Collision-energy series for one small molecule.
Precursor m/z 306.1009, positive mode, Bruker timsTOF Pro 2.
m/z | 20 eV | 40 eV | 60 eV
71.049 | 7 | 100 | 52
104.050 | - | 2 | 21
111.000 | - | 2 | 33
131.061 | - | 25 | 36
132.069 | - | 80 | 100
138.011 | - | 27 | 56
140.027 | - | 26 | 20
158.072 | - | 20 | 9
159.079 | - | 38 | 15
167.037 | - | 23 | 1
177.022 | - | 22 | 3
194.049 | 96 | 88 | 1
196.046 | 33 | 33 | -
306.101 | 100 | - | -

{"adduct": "[M+H]+", "fragments": "194.049 C9H9ClN3+, 177.022 C9H6ClN2+, 158.072 C9H8N3+, 111.000 C6H4Cl+, 71.049 C4H7O+", "formula": "C15H16ClN3O2", "smiles": "O=C(CC1CCCO1)Nc1cnn(-c2ccccc2Cl)c1"}
